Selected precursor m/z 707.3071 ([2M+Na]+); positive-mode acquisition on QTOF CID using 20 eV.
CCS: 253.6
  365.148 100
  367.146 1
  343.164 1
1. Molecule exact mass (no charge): 342.1580
2. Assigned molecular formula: C19H22N2O4
3. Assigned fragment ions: 365.148 C19H22N2NaO4+
